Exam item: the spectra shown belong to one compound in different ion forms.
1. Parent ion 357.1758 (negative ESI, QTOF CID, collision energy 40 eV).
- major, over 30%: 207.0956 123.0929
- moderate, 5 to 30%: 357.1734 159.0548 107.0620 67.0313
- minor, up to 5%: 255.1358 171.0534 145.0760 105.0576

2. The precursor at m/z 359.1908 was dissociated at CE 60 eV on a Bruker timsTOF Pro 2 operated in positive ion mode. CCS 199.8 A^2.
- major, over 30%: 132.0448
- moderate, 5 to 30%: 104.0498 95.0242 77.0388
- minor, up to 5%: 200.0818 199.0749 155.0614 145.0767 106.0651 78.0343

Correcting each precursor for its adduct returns 358.1831 from 357.1758 as [M-H]-, 358.1835 from 359.1908 as [M+H]+.
What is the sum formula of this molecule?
C19H26N4OS
MS2 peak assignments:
from the [M-H]- precursor, 207.0956 C11H15N2S-, 159.0548 C9H7N2O-, 123.0929 C7H11N2-, 107.0620 C6H7N2-, 67.0313 C3H3N2-
What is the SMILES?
CC(C)(C)n1cc(C(=O)Nc2cccc(CN3CCSCC3)c2)cn1
What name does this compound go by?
1-tert-butyl-N-{3-[(thiomorpholin-4-yl)methyl]phenyl}-1H-pyrazole-4-carboxamide
